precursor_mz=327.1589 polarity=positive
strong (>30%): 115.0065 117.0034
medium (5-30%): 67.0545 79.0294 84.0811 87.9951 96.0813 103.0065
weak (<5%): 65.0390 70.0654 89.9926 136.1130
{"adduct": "[M+H]+", "formula": "C15H23ClN4O2", "fragments": "115.0065 C4H4ClN2+, 103.0065 C3H4ClN2+, 96.0813 C6H10N+, 84.0811 C5H10N+, 79.0294 C4H3N2+, 70.0654 C4H8N+, 67.0545 C5H7+, 65.0390 C5H5+", "diagnostic_ions": "70.0654 = pyrrolinium (proline/pyrrolidine immonium)", "rdbe": "6", "smiles": "COC1CCN(C2CCCC2NC(=O)Cn2cc(Cl)cn2)C1", "instrument": "Bruker timsTOF Pro 2", "collision_energy": "60 eV", "ccs": "178.2"}
